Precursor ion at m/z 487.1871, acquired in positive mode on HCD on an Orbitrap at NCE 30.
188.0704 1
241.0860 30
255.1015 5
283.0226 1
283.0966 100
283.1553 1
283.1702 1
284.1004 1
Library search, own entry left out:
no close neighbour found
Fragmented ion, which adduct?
[M+H]+
Which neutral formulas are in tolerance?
C28H26N2O6 (+1.5 ppm), C21H24ClFN10O (-1.8 ppm), C12H32ClFN8O7S (+2.3 ppm), C18H33ClFN4O6P (-2.5 ppm), C19H32ClFN2O9 (+3.7 ppm); 165 CHNOPSFCl formulas within 5 ppm
So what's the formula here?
C28H26N2O6
Fragment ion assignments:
283.0966 C17H15O4+; 255.1015 C16H15O3+; 241.0860 C15H13O3+
Can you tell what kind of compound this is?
Phenylpropanoids and polyketides > Coumarins and derivatives
Assigned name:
EiM07-28450
Which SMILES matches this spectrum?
Cc1oc2cc3oc(=O)c(CCC(=O)NC(Cc4c[nH]c5ccccc45)C(=O)O)c(C)c3cc2c1C
